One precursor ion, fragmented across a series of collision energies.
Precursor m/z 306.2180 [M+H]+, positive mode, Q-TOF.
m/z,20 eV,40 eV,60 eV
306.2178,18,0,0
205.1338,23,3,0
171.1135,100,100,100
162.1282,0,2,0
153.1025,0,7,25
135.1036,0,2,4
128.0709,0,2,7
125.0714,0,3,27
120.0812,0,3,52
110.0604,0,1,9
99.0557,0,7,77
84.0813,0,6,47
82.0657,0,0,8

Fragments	205.1338 C12H17N2O+, 171.1135 C8H15N2O2+, 153.1025 C8H13N2O+, 125.0714 C6H9N2O+, 120.0812 C8H10N+, 99.0557 C4H7N2O+, 84.0813 C5H10N+
Formula	C17H27N3O2
Smiles	N(CCN(CC)c1ccccc1C)C(=O)N1CCC(O)CC1
